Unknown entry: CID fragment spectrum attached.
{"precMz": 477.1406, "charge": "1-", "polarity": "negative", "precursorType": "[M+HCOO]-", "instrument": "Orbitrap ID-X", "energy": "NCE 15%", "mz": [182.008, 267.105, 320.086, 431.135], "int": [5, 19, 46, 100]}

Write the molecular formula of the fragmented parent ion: C25H22FN4O3S-. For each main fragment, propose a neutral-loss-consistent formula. 431.135 C24H20FN4OS-; 320.086 C18H14N3OS-; 182.008 C8H5FNOS-. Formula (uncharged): C24H21FN4OS. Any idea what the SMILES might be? O=C(CSc1nnc(Cc2ccccc2)n1Cc1ccccc1)Nc1ccc(F)cc1.
